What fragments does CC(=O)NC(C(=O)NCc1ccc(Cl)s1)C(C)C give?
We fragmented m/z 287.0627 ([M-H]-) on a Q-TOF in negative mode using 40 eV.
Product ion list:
masses = np.array([80.9805,92.9797,107.9911,110.0069,115.0883,116.9575,157.0980,209.0745])
heights = np.array([10,4,6,100,20,8,8,5])
ion = ["C4HS-","C5HS-","C5H2NS-","C5H4NS-","C5H11N2O-","C4H2ClS-","C7H13N2O2-",""]
